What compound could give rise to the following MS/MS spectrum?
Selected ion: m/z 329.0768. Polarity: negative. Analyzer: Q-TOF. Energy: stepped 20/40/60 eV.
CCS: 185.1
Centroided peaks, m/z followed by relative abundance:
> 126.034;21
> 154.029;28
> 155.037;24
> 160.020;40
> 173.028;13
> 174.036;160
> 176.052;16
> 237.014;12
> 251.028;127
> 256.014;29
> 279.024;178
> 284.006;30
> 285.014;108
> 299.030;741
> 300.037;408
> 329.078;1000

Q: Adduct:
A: [M-H]-
Q: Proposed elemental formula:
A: C17H15FN2O2S
Q: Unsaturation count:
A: 11
Q: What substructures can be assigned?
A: benzene ring, thiophene, pyrimidine, aryl fluoride
Q: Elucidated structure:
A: CCOc1ccc(C=C(C)c2nc3sccc3c(=O)[nH]2)cc1F
